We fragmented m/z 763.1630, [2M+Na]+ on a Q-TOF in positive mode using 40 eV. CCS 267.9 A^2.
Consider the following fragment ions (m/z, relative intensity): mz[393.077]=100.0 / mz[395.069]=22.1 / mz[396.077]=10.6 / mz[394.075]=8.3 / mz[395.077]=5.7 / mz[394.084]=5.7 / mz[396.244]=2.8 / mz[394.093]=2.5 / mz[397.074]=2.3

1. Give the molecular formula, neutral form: C15H19ClN4O3S
